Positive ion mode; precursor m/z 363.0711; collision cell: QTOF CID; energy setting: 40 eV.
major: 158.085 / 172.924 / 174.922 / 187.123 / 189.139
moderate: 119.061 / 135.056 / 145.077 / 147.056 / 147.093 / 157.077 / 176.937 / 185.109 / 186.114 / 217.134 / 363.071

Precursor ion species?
[M+H]+
Proposed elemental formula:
C17H19BrN2O2
Structure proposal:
O=C(Nc1ccccc1N1CCCCCC1)c1ccc(Br)o1
